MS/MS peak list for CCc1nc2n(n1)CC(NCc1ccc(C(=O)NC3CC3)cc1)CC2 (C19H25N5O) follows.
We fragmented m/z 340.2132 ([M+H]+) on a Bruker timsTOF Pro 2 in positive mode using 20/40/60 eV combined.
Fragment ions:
[90.0465 [8] 91.0542 [7] 105.0575 [9] 118.0416 [10] 124.0871 [6] 128.0623 [15] 129.0703 [28] 130.0695 [7] 131.0732 [8] 132.0447 [14] 133.0523 [6] 146.0970 [23] 150.1032 [16] 174.0919 [9] 283.1558 [20] 340.2138 [100]]
